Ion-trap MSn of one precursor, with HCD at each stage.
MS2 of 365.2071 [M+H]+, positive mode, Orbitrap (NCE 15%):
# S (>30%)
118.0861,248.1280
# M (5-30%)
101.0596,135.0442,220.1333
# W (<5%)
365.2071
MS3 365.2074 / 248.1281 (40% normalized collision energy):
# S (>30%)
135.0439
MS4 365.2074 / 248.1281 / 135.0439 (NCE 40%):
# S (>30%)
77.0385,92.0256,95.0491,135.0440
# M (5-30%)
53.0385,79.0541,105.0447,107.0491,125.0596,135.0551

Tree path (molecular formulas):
C19H29N2O5+, minus C5H11NO2 gives C14H18NO3+, minus C6H11NO gives C8H7O2+
Formula	C19H28N2O5
Smiles	O(C)c1ccc(C(=O)NC(CC(C)C)C(=O)NCCCC(=O)OC)cc1
